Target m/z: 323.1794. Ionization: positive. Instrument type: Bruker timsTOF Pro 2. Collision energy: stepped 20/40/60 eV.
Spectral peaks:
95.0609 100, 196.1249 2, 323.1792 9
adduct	[M+H]+
formula	C15H20F2N6
smiles	CN(CC1CC(F)CN1Cc1cnn(C)c1)c1ncc(F)cn1
